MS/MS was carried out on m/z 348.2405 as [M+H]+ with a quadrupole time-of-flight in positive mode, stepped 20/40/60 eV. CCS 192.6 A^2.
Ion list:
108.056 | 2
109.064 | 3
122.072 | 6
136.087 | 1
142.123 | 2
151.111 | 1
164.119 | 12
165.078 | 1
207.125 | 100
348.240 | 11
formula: C18H29N5O2
smiles: O=C(NCCc1nnc2n1CCCCC2)N1CCC2(CCCOC2)C1
name: N-(2-{5H,6H,7H,8H,9H-[1,2,4]triazolo[4,3-a]azepin-3-yl}ethyl)-7-oxa-2-azaspiro[4.5]decane-2-carboxamide
